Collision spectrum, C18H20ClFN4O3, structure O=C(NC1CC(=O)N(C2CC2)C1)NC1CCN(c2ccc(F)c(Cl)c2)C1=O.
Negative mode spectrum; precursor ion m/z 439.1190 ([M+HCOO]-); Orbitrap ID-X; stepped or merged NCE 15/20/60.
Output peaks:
• 41.9981(21)
• 144.0017(7)
• 182.0173(2)
• 270.0444(21)
• 393.1133(100)
